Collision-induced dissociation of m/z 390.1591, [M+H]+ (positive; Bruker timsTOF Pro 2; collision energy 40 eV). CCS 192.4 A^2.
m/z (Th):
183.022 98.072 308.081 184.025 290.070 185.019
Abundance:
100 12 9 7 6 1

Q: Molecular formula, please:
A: C20H24ClN3O3
Q: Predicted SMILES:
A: Cc1cn(C2CCCCC2)nc1NC(=O)Cc1cc(Cl)c2c(c1)OCCO2
